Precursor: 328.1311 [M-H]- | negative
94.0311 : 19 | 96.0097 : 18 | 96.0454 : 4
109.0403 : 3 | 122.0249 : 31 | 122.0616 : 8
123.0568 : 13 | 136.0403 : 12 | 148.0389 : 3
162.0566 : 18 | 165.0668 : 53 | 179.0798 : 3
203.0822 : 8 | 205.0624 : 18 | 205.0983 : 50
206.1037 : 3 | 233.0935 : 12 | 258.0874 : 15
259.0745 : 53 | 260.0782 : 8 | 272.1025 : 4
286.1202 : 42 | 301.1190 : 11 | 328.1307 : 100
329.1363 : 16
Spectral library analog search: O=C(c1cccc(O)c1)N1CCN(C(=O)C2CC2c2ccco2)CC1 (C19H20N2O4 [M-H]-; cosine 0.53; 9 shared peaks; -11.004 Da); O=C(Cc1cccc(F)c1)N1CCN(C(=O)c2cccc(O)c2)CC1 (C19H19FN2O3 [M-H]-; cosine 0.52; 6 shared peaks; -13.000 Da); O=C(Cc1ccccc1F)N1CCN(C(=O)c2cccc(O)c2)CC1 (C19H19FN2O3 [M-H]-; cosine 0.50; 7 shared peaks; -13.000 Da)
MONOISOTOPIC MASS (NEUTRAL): 329.1376
Q: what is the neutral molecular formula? C17H19N3O4
Total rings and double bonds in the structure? 10
What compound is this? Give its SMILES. Cc1cc(CC(=O)N2CCN(C(=O)c3cccc(O)c3)CC2)no1
Which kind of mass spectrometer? Bruker timsTOF Pro 2
Collision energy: 20 eV
Collision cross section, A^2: 178.0
